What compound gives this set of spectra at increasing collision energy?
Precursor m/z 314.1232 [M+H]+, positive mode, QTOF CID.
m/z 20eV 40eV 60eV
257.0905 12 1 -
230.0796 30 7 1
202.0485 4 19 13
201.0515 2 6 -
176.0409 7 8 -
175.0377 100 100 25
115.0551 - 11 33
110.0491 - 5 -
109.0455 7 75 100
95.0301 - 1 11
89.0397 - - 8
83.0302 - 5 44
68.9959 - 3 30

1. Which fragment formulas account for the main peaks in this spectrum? 230.0796 C11H11F3NO+, 202.0485 C9H7F3NO+, 175.0377 C8H6F3O+, 68.9959 CF3+
2. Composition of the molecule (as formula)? C13H14F3N5O
3. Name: N-[(1-methyl-1H-1,2,3,4-tetrazol-5-yl)methyl]-1-[3-(trifluoromethoxy)phenyl]cyclopropan-1-amine
4. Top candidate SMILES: N(Cc1nnnn1C)C1(c2cccc(OC(F)(F)F)c2)CC1
